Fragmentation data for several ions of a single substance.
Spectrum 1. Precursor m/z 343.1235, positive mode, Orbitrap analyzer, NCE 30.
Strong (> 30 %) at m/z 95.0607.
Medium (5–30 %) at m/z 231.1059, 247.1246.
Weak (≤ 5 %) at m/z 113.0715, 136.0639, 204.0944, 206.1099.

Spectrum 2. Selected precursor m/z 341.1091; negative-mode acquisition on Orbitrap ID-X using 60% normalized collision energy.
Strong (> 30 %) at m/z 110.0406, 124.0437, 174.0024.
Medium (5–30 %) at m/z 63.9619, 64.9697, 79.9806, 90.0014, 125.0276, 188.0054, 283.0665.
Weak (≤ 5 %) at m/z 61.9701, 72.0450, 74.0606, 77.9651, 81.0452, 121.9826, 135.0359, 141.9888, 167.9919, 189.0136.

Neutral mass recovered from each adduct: 342.1162 from 343.1235 as [M+H]+; 342.1164 from 341.1091 as [M-H]-.
Elemental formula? C14H19FN4O3S
For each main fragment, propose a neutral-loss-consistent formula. from the [M+H]+ precursor, 95.0607 C5H7N2+
Structural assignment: c1(F)ccc(NCc2ccn(C)n2)c(S(=O)(=O)NC(C)CO)c1
